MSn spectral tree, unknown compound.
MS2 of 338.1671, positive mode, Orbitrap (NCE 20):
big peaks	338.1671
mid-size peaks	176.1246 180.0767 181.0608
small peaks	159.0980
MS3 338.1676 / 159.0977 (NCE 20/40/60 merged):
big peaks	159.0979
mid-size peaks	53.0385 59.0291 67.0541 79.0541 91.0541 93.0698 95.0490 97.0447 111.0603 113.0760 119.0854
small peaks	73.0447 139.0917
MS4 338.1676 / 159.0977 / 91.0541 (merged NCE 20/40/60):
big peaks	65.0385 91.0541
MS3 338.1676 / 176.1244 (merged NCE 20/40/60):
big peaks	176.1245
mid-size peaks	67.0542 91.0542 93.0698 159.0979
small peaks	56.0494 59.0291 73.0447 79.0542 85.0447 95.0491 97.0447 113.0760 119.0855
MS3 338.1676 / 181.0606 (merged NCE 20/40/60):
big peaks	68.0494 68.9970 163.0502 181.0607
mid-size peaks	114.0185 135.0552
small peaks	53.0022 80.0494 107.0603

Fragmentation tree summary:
C17H22F2N3O2+, minus C8H9N3O2 gives C9H13F2+, minus C2H6F2 gives C7H7+
C17H22F2N3O2+, minus C8H6N2O2 gives C9H16F2N+
1. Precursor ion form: [M+H]+
2. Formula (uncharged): C17H21F2N3O2
3. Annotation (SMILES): C1C(CC(F)F)CC2CCC1N2C(=O)c1cnc(C2CC2)[nH]c1=O
